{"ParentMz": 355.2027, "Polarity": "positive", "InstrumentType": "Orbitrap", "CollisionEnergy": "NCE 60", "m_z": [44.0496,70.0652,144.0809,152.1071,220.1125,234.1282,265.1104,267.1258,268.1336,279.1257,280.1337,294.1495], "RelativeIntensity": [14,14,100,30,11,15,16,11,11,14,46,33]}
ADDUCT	[M+H]+
FORMULA	C21H26N2O3
FRAGMENTS	294.1495 C19H20NO2+; 280.1337 C18H18NO2+; 265.1104 C17H15NO2+; 234.1282 C17H16N+; 144.0809 C10H10N+
CLASS	Alkaloids and derivatives > Eburnan-type alkaloids
NP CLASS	Alkaloids / Tryptophan alkaloids
GROUPS	ester; alcohol; methoxy; tertiary amine; benzene ring; indole; piperidine
SMILES	C1CCN2CCc3c4n(c5ccccc35)C(O)(C(=O)OC)CC1(CC)C42
NAME	vincamine
MAIN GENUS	Vinca
